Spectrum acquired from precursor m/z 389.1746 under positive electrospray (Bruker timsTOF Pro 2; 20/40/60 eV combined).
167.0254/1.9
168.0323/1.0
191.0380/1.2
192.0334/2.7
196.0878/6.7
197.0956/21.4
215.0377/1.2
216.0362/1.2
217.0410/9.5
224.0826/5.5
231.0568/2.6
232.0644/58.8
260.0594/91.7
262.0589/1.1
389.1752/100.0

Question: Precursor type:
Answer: [M+H]+
Question: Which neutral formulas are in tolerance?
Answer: C12H27Cl2FN8O (+1.1 ppm), C20H25ClN4O2 (+1.9 ppm), C13H28N2O11 (-5.1 ppm), C17H31ClF2O3S (+5.9 ppm); 108 CHNOPSFCl formulas within 10 ppm
Question: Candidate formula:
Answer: C20H25ClN4O2
Question: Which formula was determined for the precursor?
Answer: C20H26ClN4O2+
Question: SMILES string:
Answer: Cc1cc(C)nc(Nc2ccc(Cl)c(C(=O)N3CCC(CCCO)C3)c2)n1
